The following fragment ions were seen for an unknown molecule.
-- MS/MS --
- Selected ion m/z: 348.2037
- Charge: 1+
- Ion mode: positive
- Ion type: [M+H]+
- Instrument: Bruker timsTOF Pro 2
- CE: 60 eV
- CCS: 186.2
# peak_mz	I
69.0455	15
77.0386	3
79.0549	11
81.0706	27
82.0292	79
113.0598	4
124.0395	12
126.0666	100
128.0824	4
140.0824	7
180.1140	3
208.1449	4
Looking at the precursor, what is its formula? C17H26N5O3+. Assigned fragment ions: 208.1449 C11H18N3O+; 140.0824 C6H10N3O+; 128.0824 C5H10N3O+; 126.0666 C5H8N3O+; 124.0395 C6H6NO2+; 82.0292 C4H4NO+; 81.0706 C6H9+; 79.0549 C6H7+. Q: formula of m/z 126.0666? C5H8N3O+. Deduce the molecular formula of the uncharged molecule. C17H25N5O3. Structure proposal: Cc1noc(C)c1C(=O)NC1CCCCC1Cc1nn(C)c(=O)n1C.
